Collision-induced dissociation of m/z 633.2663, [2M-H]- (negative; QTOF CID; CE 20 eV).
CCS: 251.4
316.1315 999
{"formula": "C16H19N3O4", "precursor_ion": "C32H37N6O8-", "rdbe": "9"}
